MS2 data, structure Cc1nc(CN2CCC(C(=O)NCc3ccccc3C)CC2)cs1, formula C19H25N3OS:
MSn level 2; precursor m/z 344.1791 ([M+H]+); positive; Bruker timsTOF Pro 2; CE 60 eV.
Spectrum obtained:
over 30%: 70.995	105.070 [C8H9+]	112.022 [C5H6NS+] | 5 to 30%: 77.039 [C6H5+]	82.065 [C5H8N+] | up to 5%: 103.055 [C8H7+]
